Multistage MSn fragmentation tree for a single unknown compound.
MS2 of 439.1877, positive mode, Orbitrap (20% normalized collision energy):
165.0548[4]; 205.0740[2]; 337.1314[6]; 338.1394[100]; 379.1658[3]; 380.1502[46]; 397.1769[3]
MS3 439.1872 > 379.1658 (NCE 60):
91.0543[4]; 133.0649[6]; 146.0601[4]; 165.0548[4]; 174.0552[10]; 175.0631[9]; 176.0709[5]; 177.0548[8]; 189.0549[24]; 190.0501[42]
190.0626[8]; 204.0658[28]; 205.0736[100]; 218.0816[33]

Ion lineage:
C24H27N2O6+ -(C2H4O2)-> C22H23N2O4+
{"adduct": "[M+H]+", "formula": "C24H26N2O6", "smiles": "COc1cc(CC(=CNC(C)=O)N(CC(=O)Cc2ccccc2)C(C)=O)cc2c1OCO2", "name": "Brasiliamide A"}
